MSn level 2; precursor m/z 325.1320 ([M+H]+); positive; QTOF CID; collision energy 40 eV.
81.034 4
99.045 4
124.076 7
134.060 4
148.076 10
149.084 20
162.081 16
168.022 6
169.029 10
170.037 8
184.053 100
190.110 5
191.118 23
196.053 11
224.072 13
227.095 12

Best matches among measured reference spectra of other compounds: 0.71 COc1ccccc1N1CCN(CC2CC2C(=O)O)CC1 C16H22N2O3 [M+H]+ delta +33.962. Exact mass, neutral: 324.1241. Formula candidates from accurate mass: C15H13FN8 (0.0 ppm), C13H22ClFN2O4 (-1.5 ppm), C16H21ClN2O3 (+2.0 ppm), C14H17FN4O4 (+4.1 ppm), C9H20N6O5S (+9.7 ppm); 49 CHNOPSFCl formulas within 10 ppm. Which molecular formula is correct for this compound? C16H21ClN2O3. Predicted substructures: carboxylic acid; methoxy; tertiary amine; aniline nitrogen; benzene ring; piperazine; aryl chloride. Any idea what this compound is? rac-(1R,2R)-2-{[4-(2-chloro-5-methoxyphenyl)piperazin-1-yl]methyl}cyclopropane-1-carboxylic acid. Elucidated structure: COc1ccc(Cl)c(N2CCN(CC3CC3C(=O)O)CC2)c1.
